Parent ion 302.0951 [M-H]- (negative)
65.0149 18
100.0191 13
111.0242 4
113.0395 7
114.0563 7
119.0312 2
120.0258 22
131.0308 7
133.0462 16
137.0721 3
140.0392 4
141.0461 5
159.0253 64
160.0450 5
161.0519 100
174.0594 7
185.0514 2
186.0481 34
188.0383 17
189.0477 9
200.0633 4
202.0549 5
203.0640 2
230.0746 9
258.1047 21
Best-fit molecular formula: C15H14FN3O3. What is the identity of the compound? (2R)-1-[5-(4-fluorophenyl)-1H-pyrazole-3-carbonyl]pyrrolidine-2-carboxylic acid. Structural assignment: O=C(O)C1CCCN1C(=O)c1cc(-c2ccc(F)cc2)[nH]n1. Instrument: Bruker timsTOF Pro 2. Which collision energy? 60 eV. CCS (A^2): 170.2.
